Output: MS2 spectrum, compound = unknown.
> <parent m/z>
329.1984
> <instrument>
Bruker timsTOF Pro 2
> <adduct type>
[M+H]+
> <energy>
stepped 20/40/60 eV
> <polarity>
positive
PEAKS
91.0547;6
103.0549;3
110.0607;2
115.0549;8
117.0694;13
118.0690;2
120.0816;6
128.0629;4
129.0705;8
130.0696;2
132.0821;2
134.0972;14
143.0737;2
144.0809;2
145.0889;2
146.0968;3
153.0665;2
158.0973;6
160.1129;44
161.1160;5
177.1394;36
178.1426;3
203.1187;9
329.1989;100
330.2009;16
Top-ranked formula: C18H24N4O2. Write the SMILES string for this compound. CCc1onc(C)c1NC(=O)NC1CCN(C)C1c1ccccc1.
